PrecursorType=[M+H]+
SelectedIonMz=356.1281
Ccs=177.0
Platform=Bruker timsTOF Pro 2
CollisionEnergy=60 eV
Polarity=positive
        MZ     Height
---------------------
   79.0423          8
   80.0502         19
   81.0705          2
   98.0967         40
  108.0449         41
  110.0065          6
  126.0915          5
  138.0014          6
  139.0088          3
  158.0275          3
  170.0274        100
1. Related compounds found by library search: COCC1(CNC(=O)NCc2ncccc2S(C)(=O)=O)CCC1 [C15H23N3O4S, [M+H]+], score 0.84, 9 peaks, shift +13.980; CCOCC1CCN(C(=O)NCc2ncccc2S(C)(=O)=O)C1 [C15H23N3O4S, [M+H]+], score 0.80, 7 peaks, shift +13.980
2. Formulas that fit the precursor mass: C15H19ClFN5O2 (-0.9 ppm), C15H21N3O5S (+1.8 ppm), C12H20ClF2N5O3 (-4.1 ppm); 82 CHNOPSFCl formulas within 10 ppm
3. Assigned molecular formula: C15H21N3O5S
4. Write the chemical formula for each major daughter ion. 170.0274 C7H8NO2S+; 108.0449 C6H6NO+; 98.0967 C6H12N+; 80.0502 C5H6N+; 79.0423 C5H5N+
5. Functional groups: carboxylic acid; sulfone; urea; pyridine; piperidine
6. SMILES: c1cnc(CNC(=O)N2CCC(C)C(C(=O)O)C2)c(S(C)(=O)=O)c1
